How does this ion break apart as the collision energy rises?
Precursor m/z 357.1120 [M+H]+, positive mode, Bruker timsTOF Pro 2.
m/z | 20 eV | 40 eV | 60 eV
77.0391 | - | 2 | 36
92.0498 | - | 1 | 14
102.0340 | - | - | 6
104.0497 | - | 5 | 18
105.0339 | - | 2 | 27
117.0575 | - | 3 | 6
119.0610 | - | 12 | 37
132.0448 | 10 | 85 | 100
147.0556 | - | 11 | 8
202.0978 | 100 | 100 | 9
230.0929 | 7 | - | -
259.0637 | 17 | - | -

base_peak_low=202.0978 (C11H12N3O+); base_peak_high=132.0448 (C8H6NO+)
Identify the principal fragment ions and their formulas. 259.0637 C14H12ClN2O+, 202.0978 C11H12N3O+, 147.0556 C8H7N2O+, 132.0448 C8H6NO+, 119.0610 C7H7N2+, 105.0339 C7H5O+, 104.0497 C7H6N+, 92.0498 C6H6N+
MolecularFormula: C18H17ClN4O2
Give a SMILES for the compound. n1nc(CNc2ccccc2C(=O)Nc2ccc(Cl)cc2)oc1CC
